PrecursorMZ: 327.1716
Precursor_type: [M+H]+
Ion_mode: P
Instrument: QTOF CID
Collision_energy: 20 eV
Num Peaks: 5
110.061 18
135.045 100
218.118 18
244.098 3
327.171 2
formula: C19H22N2O3
smiles: COc1ccccc1C(=O)N1CCC(Oc2ccncc2C)CC1
name: 4-{[1-(2-methoxybenzoyl)piperidin-4-yl]oxy}-3-methylpyridine
